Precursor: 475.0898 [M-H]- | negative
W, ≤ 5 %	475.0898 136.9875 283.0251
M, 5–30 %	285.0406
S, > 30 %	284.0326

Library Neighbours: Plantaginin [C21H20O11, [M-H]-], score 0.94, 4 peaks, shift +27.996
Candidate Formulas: C14H24F4O11S (-1.0 ppm), C15H25F5O7S2 (+1.9 ppm), C10H21ClF4N8O5S (-2.0 ppm), C13H22FN4O12P (+3.1 ppm), C22H20O12 (+3.4 ppm); 225 CHNOPSFCl formulas within 5 ppm
Formula: C22H20O12
Fragments: 285.0406 C15H9O6-, 284.0326 C15H8O6-
Class: Phenylpropanoids and polyketides > Flavonoids
Groups: ester, phenol, alcohol, methoxy, glycoside, benzene ring
Smiles: COC(=O)C1OC(Oc2cc3oc(-c4ccc(O)cc4)cc(=O)c3c(O)c2O)C(O)C(O)C1O
Name: Scutellarin methylester
Reported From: Scoparia dulcis
Instrument: Orbitrap ID-X
Collision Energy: NCE 45%
